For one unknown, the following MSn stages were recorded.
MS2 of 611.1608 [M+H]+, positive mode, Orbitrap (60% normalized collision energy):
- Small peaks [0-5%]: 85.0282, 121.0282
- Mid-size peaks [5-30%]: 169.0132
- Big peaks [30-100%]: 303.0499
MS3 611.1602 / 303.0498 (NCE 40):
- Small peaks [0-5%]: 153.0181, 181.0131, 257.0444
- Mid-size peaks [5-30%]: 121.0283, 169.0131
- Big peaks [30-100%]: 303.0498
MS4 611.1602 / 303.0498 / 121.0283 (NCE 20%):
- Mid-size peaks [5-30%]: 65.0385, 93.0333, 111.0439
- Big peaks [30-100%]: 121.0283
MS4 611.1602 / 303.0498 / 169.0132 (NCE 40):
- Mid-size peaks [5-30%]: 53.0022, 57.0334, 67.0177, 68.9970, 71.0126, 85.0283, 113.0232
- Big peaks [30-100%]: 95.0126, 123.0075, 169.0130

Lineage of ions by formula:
C27H31O16+, minus C12H20O9 gives C15H11O7+, minus C8H6O5 gives C7H5O2+
C27H31O16+, minus C12H20O9 gives C15H11O7+, minus C8H6O2 gives C7H5O5+
Q: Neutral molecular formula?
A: C27H30O16
Q: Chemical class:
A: Flavonoids
Q: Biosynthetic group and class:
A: Shikimates and Phenylpropanoids > Flavonoids
Q: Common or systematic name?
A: Rhodiosin
Q: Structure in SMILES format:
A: CC1OC(Oc2cc(O)c3c(=O)c(O)c(-c4ccc(O)cc4)oc3c2O)C(O)C(OC2OC(CO)C(O)C(O)C2O)C1O
Q: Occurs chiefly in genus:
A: Rhodiola
